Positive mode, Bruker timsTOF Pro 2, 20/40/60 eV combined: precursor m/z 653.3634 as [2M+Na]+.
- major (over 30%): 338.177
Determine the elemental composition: C16H29NO3S.
